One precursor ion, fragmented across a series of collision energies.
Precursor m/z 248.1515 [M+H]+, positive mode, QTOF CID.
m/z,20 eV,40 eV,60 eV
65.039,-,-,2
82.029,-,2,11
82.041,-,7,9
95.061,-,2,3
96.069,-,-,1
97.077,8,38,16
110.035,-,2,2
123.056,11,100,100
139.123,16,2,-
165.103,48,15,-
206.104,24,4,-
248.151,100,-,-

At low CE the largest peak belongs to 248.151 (C12H18N5O+); by high CE, 123.056 (C6H7N2O+) is largest.
{"formula": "C12H17N5O", "smiles": "Cc1c(C(=O)Nc2cn[nH]c2)c(C)nn1CCC"}
